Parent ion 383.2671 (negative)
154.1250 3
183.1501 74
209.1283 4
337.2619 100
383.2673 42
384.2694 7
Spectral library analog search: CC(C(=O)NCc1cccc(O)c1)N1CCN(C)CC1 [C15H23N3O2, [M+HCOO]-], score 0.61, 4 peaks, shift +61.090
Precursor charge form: [M+HCOO]-
Formula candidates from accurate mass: C18H34N4O2 (+2.1 ppm), C11H31FN10O (+6.7 ppm), C13H32F2N8 (-8.6 ppm), C23H34N2 (-9.8 ppm); 8 CHNOPSFCl formulas within 10 ppm
Write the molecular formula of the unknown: C18H34N4O2
Resolved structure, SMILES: CN(C)C1CCC(NC(=O)NCCNC(=O)CC2CCCCC2)C1
Which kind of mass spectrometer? Bruker timsTOF Pro 2
Which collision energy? 20/40/60 eV combined
Collision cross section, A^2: 202.7
